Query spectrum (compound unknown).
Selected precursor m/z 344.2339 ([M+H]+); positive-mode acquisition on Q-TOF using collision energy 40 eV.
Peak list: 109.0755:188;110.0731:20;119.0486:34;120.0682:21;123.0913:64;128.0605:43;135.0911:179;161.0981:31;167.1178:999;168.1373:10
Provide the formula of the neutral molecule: C20H29N3O2. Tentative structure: COCCn1nc(C)c(CNCc2ccc3c(c2)CC(C)(C)O3)c1C.
